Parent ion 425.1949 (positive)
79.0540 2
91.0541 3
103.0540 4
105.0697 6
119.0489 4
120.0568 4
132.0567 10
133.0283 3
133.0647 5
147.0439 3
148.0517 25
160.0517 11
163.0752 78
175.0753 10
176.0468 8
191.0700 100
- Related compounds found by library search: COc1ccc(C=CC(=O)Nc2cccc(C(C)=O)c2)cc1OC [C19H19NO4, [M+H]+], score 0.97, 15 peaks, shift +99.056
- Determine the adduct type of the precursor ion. [M+H]+
- Empirical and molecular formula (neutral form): C25H28O6
- Annotate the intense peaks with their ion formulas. 191.0700 C11H11O3+, 176.0468 C10H8O3+, 175.0753 C11H11O2+, 163.0752 C10H11O2+, 160.0517 C10H8O2+, 148.0517 C9H8O2+, 132.0567 C9H8O+, 105.0697 C8H9+
- Substance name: FLLL31
- What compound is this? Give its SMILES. COc1ccc(C=CC(=O)C(C)(C)C(=O)C=Cc2ccc(OC)c(OC)c2)cc1OC
- MS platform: Orbitrap ID-X
- Collision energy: NCE 60
